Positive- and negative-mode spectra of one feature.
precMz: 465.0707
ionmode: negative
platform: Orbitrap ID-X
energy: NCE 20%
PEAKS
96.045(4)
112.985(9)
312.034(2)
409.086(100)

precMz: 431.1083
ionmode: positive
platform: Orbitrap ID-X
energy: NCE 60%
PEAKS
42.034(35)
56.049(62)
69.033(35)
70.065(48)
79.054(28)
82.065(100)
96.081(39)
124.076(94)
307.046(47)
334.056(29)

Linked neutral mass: 430.1013 from 465.0707 as [M+Cl]-, 430.1010 from 431.1083 as [M+H]+
Which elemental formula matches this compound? C21H17ClF2N4O2. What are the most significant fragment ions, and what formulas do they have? from the [M+H]+ precursor, 124.076 C7H10NO+; 96.081 C6H10N+; 82.065 C5H8N+; 70.065 C4H8N+; 56.049 C3H6N+. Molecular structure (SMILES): C=CC(=O)N1CCN(c2ncnc3c(F)c(-c4c(O)cccc4F)c(Cl)cc23)CC1.
